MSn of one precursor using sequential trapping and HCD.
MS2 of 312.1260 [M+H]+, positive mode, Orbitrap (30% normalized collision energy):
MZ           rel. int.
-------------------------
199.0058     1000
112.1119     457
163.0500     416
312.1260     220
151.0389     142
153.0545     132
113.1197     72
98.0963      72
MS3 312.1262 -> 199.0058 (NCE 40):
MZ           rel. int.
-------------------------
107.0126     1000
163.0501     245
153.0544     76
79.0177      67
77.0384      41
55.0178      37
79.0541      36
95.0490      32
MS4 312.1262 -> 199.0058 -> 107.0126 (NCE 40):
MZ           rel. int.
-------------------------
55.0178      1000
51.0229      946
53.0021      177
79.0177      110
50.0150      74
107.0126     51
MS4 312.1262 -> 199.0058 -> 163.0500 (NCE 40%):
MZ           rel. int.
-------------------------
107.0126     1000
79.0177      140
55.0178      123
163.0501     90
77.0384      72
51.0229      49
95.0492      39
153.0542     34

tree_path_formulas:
C15H22NO4S+ -(C7H15N)-> C8H7O4S+ -(C2H4O2S)-> C6H3O2+
- What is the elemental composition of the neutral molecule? C15H21NO4S
- Can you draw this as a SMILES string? CC1CC(C)CN(S(=O)(=O)c2ccc3c(c2)OCCO3)C1
